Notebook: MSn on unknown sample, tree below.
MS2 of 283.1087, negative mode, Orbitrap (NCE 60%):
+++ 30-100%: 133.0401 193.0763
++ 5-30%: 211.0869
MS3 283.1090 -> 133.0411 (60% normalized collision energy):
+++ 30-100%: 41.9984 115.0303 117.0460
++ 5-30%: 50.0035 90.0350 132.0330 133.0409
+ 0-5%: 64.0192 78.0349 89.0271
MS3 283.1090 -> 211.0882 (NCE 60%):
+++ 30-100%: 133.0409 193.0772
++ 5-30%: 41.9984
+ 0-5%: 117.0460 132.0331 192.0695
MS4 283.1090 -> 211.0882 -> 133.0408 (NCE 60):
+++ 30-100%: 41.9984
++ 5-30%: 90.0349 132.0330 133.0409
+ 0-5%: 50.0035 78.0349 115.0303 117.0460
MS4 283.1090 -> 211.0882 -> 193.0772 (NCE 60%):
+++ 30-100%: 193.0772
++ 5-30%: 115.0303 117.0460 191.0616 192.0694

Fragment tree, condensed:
C16H15N2O3- -(C9H10O2)-> C7H5N2O-
C16H15N2O3- -(C3H4O2)-> C13H11N2O- -(C6H6)-> C7H5N2O-
C16H15N2O3- -(C3H4O2)-> C13H11N2O- -(H2O)-> C13H9N2-
{"adduct": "[M-H]-", "formula": "C16H16N2O3", "smiles": "c1ccc(C(=O)Nc2ccccc2NC(=O)COC)cc1"}
